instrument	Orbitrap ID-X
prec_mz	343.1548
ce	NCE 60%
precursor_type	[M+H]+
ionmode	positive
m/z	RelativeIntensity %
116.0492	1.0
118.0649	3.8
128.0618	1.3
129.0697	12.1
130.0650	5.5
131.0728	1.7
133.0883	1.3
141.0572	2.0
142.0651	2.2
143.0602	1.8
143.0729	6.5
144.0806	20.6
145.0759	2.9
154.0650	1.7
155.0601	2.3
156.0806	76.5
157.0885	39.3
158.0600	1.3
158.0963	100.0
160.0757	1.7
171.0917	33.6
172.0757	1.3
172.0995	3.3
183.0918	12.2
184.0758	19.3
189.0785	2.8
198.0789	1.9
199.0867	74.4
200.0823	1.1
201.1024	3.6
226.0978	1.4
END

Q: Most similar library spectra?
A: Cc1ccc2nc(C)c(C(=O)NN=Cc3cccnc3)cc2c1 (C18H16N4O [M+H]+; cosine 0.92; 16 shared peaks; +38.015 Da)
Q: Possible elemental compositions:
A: C21H18N4O (-1.6 ppm), C14H24F2O7 (-4.3 ppm), C11H27N4O4PS (-4.5 ppm), C15H23ClN4O3 (+4.8 ppm); 27 CHNOPSFCl formulas within 5 ppm
Q: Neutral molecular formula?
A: C21H18N4O
Q: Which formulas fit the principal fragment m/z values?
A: 199.0867 C12H11N2O+; 184.0758 C12H10NO+; 183.0918 C12H11N2+; 171.0917 C11H11N2+; 158.0963 C11H12N+; 157.0885 C11H11N+; 156.0806 C11H10N+; 144.0806 C10H10N+
Q: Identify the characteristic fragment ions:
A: 130.0650 = indolylmethyl (quinolinium)
Q: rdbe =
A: 15
Q: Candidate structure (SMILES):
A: c1cccc2c(C=NNC(=O)c3cc4cc(C)ccc4nc3C)c[nH]c12
